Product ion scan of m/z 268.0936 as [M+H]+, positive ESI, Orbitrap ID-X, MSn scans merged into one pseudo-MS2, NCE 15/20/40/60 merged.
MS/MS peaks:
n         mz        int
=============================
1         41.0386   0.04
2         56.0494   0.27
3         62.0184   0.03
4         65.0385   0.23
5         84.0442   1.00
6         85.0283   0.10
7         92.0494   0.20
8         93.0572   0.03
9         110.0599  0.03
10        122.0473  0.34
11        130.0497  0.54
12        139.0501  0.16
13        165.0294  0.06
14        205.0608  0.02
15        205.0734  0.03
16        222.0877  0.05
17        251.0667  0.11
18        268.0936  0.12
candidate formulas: C8H14FN3O6 (-1.3 ppm), C10H19FNO2PS (+1.9 ppm), C12H9N7O (-2.0 ppm), C11H13N3O5 (+3.0 ppm), C9H15F2N3O2S (+3.8 ppm); 13 CHNOPSFCl formulas within 5 ppm
formula: C11H13N3O5
fragments: 130.0497 C5H8NO3+; 122.0473 C6H6N2O+; 92.0494 C6H6N+; 84.0442 C4H6NO+; 56.0494 C3H6N+
class: Amino acids, peptides, and analogues
smiles: NC(CCC(=O)Nc1ccc([N+](=O)[O-])cc1)C(=O)O
